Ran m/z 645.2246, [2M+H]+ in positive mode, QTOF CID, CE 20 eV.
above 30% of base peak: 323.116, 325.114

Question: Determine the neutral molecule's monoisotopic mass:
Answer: 322.1084
Question: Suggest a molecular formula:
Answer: C16H19ClN2O3
Question: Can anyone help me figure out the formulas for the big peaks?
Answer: 323.116 C16H20ClN2O3+
Question: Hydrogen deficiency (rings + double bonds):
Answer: 8
